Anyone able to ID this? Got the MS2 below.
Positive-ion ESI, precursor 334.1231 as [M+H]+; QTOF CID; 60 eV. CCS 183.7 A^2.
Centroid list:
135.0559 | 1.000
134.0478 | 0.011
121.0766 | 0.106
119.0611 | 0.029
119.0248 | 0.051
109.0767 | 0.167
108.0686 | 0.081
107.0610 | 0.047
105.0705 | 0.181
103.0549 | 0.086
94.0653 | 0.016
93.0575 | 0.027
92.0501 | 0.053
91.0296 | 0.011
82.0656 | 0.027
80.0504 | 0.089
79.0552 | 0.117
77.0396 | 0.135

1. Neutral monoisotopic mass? 333.1147
2. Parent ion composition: C16H20N3O3S+
3. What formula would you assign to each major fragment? 135.0559 C7H7N2O+, 121.0766 C7H9N2+, 109.0767 C6H9N2+, 108.0686 C6H8N2+, 105.0705 C8H9+, 103.0549 C8H7+, 80.0504 C5H6N+, 77.0396 C6H5+
4. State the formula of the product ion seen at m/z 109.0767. C6H9N2+
5. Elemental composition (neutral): C16H19N3O3S
6. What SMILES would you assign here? Cc1ccc(C)c(S(=O)(=O)NCC(=O)Nc2ccc(C)nc2)c1
7. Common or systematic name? 2-(2,5-dimethylbenzenesulfonamido)-N-(6-methylpyridin-3-yl)acetamide
